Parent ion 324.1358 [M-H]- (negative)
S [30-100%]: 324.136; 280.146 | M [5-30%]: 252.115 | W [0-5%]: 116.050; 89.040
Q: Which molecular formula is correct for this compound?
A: C18H19N3O3
Q: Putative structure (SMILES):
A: CCn1cc(C(=O)N2Cc3ccc(C(=O)O)cc3C2)c(C2CC2)n1
Q: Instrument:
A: Bruker timsTOF Pro 2
Q: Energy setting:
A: stepped 20/40/60 eV
Q: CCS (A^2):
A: 196.1
